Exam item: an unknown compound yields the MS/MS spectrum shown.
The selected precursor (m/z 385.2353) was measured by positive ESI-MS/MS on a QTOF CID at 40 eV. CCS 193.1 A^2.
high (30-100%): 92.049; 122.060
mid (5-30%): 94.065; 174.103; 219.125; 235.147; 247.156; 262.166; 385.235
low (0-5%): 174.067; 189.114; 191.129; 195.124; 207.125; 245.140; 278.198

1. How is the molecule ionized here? [M+H]+
2. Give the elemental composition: C20H28N6O2
3. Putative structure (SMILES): COc1ncccc1CNC1CCN(c2nc(C(=O)N(C)C)nc(C)c2C)C1
